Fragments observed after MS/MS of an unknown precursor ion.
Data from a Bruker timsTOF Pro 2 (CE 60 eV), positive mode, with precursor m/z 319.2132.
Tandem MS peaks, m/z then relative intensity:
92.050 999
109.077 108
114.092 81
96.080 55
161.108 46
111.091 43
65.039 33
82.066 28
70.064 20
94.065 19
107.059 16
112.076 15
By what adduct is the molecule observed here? [M+H]+
Computed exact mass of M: 318.2056
Deduce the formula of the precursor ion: C17H27N4O2+
What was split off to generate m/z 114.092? C11H15N3O
Molecular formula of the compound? C17H26N4O2
Q: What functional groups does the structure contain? lactam; secondary amine; tertiary amine; pyridine; morpholine
What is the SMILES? O=C1C(NCc2cccnc2)CCCN1CCN1CCOCC1
